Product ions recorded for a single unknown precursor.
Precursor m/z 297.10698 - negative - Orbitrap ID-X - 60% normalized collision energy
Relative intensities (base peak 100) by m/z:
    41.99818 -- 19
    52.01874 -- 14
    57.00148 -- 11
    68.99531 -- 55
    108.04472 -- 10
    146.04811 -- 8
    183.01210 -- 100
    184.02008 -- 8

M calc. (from [M-H]-): 297.10698 + 1.0073 = 298.1143 Da
5 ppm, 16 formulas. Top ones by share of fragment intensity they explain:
C11H17F3N2O4 +0.7 ppm, 44%
C7H16F2N8OS +2.3 ppm, 27%
C12H13F3N6 -3.8 ppm, 40%
C14H16F6 -4.6 ppm, 25%
Note: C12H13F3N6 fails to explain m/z 41.99818, but C11H17F3N2O4 accounts for it as CNO-.
Best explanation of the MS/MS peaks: C11H17F3N2O4 (+0.7 ppm, RDBE 3).
Assign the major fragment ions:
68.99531 CF3-, loss of C10H16N2O4
52.01874 C3H2N-, loss of C8H14F3NO4
41.99818 CNO-, loss of C10H16F3NO3; cyanate
Our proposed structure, COC1(C(=O)O)CCN(C(=O)N(C)CC(F)(F)F)CC1, matches the formula C11H17F3N2O4.
